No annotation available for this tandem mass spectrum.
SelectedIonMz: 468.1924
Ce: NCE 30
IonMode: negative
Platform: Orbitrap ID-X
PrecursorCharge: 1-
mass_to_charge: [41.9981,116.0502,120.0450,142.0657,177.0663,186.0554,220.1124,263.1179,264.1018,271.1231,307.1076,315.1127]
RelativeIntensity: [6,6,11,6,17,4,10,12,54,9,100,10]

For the [M-H]- case the neutral comes to 468.1924 + 1.0073 = 469.1997 Da.
Got 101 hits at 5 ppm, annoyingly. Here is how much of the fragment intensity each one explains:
C20H28F5N3O4 -0.7 ppm, 91%
C23H28ClN7O2 +0.8 ppm, 100%
C28H27N3O4 -1.0 ppm, 100%
C22H28N7O3P +1.2 ppm, 100%
Rather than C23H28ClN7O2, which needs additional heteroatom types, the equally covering C28H27N3O4 is selected (-1.0 ppm, RDBE 17).
What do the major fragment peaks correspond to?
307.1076 C18H15N2O3-, loss of C10H11NO
264.1018 C17H14NO2-, loss of C11H12N2O2
263.1179 C17H15N2O-, loss of C11H11NO3
177.0663 C9H9N2O2-, loss of C19H17NO2
120.0450 C7H6NO-, loss of C21H20N2O3
Likely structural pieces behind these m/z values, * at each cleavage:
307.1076 *C(=O)C(Cc1ccccc1)NC(=O)C(*)NC(=O)c1ccccc1
263.1179 *C(Cc1c[nH]c2ccccc12)NC(=O)c1ccccc1
177.0663 *NC(=O)C(*)NC(=O)c1ccccc1
120.0450 *NC(=O)c1ccccc1
What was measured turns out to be COC(=O)C(Cc1ccccc1)NC(=O)C(Cc1c[nH]c2ccccc12)NC(=O)c1ccccc1, i.e. C28H27N3O4.
